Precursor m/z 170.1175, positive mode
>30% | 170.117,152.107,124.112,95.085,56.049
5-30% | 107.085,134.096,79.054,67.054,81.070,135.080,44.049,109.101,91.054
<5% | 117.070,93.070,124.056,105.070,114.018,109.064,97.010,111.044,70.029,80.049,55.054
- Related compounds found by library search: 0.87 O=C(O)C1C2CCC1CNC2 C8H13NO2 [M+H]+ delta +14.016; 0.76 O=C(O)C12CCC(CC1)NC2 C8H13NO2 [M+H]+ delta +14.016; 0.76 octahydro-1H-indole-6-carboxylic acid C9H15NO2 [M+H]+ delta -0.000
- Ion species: [M+H]+
- Which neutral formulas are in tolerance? C9H15NO2 (-0.3 ppm)
- Molecular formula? C9H15NO2
- double_bond_equivalents: 3
- Enter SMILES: O=C(O)C1C2CCCC1CNC2
- Annotated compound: 3-azabicyclo[3.3.1]nonane-9-carboxylic acid
- Instrument: Orbitrap ID-X
- Which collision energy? 45% (normalized)
